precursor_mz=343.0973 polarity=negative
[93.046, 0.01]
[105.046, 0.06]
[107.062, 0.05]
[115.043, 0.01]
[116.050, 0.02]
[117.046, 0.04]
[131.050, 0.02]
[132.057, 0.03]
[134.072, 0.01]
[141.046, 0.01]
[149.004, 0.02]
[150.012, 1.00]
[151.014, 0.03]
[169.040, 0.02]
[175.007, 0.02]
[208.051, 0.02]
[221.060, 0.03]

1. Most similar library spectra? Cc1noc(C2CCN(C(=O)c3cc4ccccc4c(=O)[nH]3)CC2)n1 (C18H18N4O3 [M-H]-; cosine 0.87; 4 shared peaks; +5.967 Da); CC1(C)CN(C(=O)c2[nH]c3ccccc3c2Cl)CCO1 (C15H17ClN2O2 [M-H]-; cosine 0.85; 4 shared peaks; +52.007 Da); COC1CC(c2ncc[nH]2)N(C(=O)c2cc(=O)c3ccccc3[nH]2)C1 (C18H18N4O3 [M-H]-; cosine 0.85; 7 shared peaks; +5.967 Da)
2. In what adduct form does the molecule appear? [M-H]-
3. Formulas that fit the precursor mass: C17H17ClN4O2 (+1.7 ppm), C10H19F3N6S2 (-5.5 ppm), C17H22F2OS2 (-10.0 ppm); 91 CHNOPSFCl formulas within 10 ppm
4. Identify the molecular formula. C17H17ClN4O2
5. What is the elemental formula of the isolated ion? C17H16ClN4O2-
6. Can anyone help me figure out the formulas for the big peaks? 150.012 C8H5ClN-; 107.062 C6H7N2-; 105.046 C6H5N2-
7. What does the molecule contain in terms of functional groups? amide; methoxy; benzene ring; indole; pyrrolidine; imidazole; aryl chloride
8. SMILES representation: c1cccc2c(Cl)c(C(=O)N3CC(OC)CC3c3ncc[nH]3)[nH]c12
9. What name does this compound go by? 3-chloro-2-[(4R)-2-(1H-imidazol-2-yl)-4-methoxypyrrolidine-1-carbonyl]-1H-indole
10. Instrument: Bruker timsTOF Pro 2
11. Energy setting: 60 eV
12. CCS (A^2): 178.1
